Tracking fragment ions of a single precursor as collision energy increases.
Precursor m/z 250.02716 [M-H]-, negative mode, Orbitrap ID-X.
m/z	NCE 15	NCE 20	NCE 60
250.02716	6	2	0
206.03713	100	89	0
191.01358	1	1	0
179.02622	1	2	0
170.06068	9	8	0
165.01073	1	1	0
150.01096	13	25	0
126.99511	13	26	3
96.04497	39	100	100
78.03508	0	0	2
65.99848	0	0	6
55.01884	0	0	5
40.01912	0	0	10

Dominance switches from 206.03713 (C11H9ClNO-) to 96.04497 (C5H6NO-) across the collision energy range.
Can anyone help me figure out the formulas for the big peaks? 206.03713 C11H9ClNO-, 150.01096 C8H5ClN-, 96.04497 C5H6NO-. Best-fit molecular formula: C12H10ClNO3. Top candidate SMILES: CCc1onc(-c2ccccc2Cl)c1C(=O)O.
